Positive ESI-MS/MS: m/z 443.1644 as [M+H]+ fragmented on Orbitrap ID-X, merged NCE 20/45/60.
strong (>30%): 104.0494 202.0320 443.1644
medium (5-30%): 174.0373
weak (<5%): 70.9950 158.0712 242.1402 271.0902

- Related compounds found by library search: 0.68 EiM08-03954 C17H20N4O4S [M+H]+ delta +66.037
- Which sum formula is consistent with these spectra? C24H22N6OS
- Which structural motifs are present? amide; benzene ring; pyridine; piperazine; thiazole
- Structural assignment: Cc1nc(-c2ccccc2)sc1C(=O)N1CCN(c2ccc(-c3ccncc3)nn2)CC1
